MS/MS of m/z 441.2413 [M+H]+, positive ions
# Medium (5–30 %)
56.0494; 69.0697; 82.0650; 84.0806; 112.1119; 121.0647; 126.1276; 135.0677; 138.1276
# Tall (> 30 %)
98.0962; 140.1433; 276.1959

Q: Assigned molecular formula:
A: C22H36N2O5S
Q: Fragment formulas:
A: 276.1959 C17H26NO2+, 140.1433 C9H18N+, 98.0962 C6H12N+
Q: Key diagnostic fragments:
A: 84.0806 = tetrahydropyridinium (piperidine type)
Q: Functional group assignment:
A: carboxylic acid; secondary amine; sulfonamide; benzene ring; piperidine
Q: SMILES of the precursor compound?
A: CCCCS(=O)(=O)NC(Cc1ccc(OCCCCC2CCNCC2)cc1)C(=O)O
Q: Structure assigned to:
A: tirofiban
Q: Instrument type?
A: Orbitrap ID-X
Q: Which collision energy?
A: 60% (normalized)
